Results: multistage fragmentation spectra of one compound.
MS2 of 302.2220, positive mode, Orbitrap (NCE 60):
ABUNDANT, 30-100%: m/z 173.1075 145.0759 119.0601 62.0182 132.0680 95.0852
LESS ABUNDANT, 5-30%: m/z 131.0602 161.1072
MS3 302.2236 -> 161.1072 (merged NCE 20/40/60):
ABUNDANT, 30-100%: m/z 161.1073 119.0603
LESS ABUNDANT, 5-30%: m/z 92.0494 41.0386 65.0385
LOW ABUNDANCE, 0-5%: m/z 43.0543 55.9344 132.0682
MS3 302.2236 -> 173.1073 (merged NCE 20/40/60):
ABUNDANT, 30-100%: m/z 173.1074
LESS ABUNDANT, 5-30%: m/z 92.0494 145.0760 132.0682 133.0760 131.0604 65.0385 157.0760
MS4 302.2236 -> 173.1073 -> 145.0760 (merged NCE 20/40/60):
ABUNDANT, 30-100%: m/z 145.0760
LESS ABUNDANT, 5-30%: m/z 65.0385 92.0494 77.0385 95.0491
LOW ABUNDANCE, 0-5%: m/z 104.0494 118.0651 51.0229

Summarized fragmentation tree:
C18H28N3O+ -(C8H15NO)-> C10H13N2+
C18H28N3O+ -(C7H15NO)-> C11H13N2+ -(C2H4)-> C9H9N2+
1. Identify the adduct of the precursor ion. [M+H]+
2. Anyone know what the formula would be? C18H27N3O
3. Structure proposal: CCCn1c(CNCC2(O)CCCCC2)nc2ccccc21
